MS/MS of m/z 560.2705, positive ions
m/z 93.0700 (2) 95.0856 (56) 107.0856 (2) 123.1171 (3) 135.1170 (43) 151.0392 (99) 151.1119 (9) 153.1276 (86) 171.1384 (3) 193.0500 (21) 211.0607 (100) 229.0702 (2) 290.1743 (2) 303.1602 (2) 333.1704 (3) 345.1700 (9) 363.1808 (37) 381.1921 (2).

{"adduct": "[M+NH4]+", "formula": "C26H38O12", "precursor_ion": "C26H42NO12+", "fragments": "363.1808 C20H27O6+, 345.1700 C20H25O5+, 211.0607 C10H11O5+, 193.0500 C10H9O4+, 151.0392 C8H7O3+", "np_class": "Terpenoids / Monoterpenoids", "name": "Jasminin", "smiles": "CC=C1C(OC2OC(CO)C(O)C(O)C2O)OC=C2C(=O)OC3CC(C(C)CO)C(COC(=O)CC21)C3C", "reported_from": "Jasminum mesnyi, Jasminum sambac, Jasminum fluminense and 1 more", "instrument": "Orbitrap ID-X", "collision_energy": "20% (normalized)"}
